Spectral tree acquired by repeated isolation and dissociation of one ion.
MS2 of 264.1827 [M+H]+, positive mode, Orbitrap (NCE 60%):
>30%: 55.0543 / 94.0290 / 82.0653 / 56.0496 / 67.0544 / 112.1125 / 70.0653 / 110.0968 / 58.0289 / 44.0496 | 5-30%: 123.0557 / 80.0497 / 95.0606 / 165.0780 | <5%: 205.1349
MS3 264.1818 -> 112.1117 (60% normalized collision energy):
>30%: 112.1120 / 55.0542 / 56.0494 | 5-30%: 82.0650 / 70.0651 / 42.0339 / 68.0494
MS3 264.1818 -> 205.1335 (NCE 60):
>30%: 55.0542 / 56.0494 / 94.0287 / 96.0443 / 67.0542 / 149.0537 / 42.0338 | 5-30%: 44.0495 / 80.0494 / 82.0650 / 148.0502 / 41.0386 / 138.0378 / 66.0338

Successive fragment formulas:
C13H22N5O+ -(C6H8N4O)-> C7H14N+
formula: C13H21N5O
smiles: NCCC1CCN(c2ccc(C(=O)NC)nn2)CC1
